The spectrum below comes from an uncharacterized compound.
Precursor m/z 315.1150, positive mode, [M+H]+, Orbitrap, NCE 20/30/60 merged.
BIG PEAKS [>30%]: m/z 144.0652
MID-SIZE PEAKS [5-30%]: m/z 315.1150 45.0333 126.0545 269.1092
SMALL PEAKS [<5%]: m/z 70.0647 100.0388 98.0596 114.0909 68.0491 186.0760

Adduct [M+H]+ -> M = 315.1150 - 1.0073 = 314.1077 Da
26 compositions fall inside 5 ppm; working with C14H16F2N2O4 (-0.3 ppm; RDBE 7).
The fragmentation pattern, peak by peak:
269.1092 C13H15F2N2O2+, loss of formic acid (or H2O + CO) (CH2O2)
144.0652 C6H10NO3+, loss of C8H7F2NO
126.0545 C6H8NO2+, loss of C8H9F2NO2
100.0388 C4H6NO2+, loss of C10H11F2NO2
98.0596 C5H8NO+, loss of C9H9F2NO3
70.0647 C4H8N+, loss of C10H9F2NO4
45.0333 C2H5O+, loss of C12H12F2N2O3
The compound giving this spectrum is 4-((2,4-difluorophenyl)amino)-2-morpholino-4-oxobutanoic acid, C14H16F2N2O4, SMILES O=C(CC(C(=O)O)N1CCOCC1)Nc1ccc(F)cc1F.
